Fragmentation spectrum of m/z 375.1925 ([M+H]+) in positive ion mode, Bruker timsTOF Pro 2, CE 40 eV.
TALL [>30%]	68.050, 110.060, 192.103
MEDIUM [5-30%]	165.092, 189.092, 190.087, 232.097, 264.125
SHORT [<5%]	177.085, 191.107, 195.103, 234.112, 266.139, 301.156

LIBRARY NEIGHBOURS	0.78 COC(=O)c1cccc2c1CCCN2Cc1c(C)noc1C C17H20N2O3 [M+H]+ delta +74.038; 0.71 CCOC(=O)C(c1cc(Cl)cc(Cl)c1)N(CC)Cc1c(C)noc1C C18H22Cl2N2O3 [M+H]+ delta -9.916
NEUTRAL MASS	374.1842
FORMULA	C20H26N2O5
SMILES	COC(=O)CC1c2cc(OC)c(OC)cc2CCN1Cc1c(C)noc1C
